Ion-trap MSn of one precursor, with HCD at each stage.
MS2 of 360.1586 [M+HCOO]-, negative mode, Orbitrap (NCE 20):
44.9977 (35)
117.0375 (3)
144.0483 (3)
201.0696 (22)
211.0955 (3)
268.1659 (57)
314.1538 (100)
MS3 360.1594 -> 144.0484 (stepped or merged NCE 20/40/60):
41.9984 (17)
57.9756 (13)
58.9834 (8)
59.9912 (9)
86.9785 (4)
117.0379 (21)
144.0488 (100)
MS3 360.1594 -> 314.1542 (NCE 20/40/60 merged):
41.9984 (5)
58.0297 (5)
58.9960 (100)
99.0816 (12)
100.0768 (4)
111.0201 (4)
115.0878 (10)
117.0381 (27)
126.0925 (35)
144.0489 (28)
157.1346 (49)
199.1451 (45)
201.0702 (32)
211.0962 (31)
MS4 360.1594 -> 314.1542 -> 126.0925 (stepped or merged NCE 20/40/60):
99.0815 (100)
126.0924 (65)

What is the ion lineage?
C15H26N3O5S- -(C9H16N2O4)-> C6H10NOS-
C15H26N3O5S- -(CH2O2)-> C14H24N3O3S- -(C7H12N2O2S)-> C7H12NO-
FORMULA: C14H25N3O3S
SMILES: CC(=O)NCCCNC(=O)C1CSCN1C(=O)C(C)(C)C
